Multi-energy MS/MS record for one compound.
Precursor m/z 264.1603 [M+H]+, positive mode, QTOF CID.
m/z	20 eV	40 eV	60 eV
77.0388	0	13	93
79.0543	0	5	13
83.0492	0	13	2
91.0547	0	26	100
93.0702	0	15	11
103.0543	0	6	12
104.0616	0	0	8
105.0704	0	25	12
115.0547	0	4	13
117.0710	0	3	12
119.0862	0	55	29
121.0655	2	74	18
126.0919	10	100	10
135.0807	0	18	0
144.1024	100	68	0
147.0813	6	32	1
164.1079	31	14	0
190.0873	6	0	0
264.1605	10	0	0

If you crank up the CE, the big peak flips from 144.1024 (C7H14NO2+) to 91.0547 (C7H7+).
1. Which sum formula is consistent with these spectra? C15H21NO3
2. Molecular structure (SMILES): Cc1ccc2c(c1)CN(C(=O)C(O)C(C)C)CCO2
